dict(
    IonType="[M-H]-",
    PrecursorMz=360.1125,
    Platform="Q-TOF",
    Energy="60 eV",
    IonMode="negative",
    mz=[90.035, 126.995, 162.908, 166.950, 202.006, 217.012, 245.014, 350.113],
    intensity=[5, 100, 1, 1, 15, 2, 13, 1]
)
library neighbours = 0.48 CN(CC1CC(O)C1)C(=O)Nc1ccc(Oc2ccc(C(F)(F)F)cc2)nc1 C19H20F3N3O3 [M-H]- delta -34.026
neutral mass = 361.1193
candidate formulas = C18H20ClN3O3 (+1.3 ppm), C11H23NO12 (-6.2 ppm), C12H27NO7S2 (-8.6 ppm); 90 CHNOPSFCl formulas within 10 ppm
formula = C18H20ClN3O3
smiles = CC1CN(C(=O)Nc2ccnc(Oc3ccccc3Cl)c2)CC(C)O1
